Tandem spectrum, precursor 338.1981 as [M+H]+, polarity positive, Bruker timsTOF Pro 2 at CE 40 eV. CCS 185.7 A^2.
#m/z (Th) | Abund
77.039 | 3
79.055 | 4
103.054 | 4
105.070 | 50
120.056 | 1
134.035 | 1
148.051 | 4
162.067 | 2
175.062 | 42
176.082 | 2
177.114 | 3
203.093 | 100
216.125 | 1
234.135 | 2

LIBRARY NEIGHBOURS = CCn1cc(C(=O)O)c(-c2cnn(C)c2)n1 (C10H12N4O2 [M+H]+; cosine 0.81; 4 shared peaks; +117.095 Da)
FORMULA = C19H23N5O
FRAGMENTS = 203.093 C10H11N4O+, 175.062 C8H7N4O+, 148.051 C7H6N3O+, 105.070 C8H9+, 103.054 C8H7+
RDBE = 11
SMILES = CCn1cc(C(=O)N(C)C(C)c2ccccc2)c(-c2cnn(C)c2)n1
NAME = 1-ethyl-N,1'-dimethyl-N-(1-phenylethyl)-1H,1'H-[3,4'-bipyrazole]-4-carboxamide
